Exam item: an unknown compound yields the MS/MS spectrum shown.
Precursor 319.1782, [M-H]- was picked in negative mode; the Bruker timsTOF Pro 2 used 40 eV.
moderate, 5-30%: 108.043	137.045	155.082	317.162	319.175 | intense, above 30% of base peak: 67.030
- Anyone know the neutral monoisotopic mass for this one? 320.1848
- Formula, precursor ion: C16H23N4O3-
- Identify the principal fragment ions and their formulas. 155.082 C7H11N2O2-; 108.043 C6H6NO-; 67.030 C3H3N2-
- Assign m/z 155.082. C7H11N2O2-
- To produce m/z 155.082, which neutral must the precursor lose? C9H12N2O
- What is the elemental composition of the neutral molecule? C16H24N4O3
- Unsaturation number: 7
- Does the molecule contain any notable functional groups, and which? amide; lactam; alcohol; imidazole
- State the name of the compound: rac-N-[(1R,2R)-2-hydroxy-4-[(1H-imidazol-1-yl)methyl]cyclopentyl]-2-(2-oxopiperidin-1-yl)acetamide
- Identify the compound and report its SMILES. O=C(CN1CCCCC1=O)NC1CC(Cn2ccnc2)CC1O
